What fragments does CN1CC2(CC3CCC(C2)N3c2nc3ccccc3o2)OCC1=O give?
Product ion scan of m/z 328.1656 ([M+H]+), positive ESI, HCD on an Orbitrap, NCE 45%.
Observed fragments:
mz: [91.0537, 105.0693, 126.0542, 135.0547, 135.0800, 136.1115, 147.0555, 185.0717, 194.1173, 197.0710, 201.1018, 212.0815, 230.0923, 239.1177, 257.1291, 258.1232, 297.1223, 328.1653]
intensity: [9, 26, 11, 36, 7, 12, 7, 4, 16, 5, 22, 16, 29, 19, 4, 10, 9, 100]
